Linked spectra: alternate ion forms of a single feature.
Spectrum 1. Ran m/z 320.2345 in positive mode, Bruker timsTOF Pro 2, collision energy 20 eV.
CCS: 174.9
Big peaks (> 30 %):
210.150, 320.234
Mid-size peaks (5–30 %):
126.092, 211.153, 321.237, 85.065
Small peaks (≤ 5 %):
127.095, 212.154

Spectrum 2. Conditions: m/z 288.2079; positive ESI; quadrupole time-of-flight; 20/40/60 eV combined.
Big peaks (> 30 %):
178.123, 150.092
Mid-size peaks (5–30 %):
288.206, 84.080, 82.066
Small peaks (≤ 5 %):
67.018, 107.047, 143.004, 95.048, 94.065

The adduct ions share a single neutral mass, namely 319.2272 from 320.2345 as [M+H]+, 319.2268 from 288.2079 as [M+H-CH3OH]+.
formula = C18H29N3O2
fragments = from the [M+H]+ precursor, 210.150 C12H20NO2+; 126.092 C7H12NO+; 85.065 C5H9O+
smiles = COC1(CC(=O)N2CCCC2Cn2ccnc2C(C)C)CCC1
